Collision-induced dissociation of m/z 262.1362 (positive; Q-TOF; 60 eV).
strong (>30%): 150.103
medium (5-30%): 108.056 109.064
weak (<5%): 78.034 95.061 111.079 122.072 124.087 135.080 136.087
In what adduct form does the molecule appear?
[M+H]+
Monoisotopic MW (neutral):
261.1277
Formula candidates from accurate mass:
C13H21ClFNO (-2.5 ppm), C14H16FN3O (+4.5 ppm), C17H15N3 (+8.9 ppm), C9H16F5N3 (+9.5 ppm); 11 CHNOPSFCl formulas within 10 ppm
Elemental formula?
C14H16FN3O
Identify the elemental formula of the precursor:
C14H17FN3O+
Annotate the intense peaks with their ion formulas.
150.103 C8H12N3+; 124.087 C6H10N3+; 122.072 C6H8N3+; 108.056 C5H6N3+
Contained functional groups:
benzene ring; aryl fluoride
Any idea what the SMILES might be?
CC(Oc1ccccc1F)c1nnc2n1CCCC2
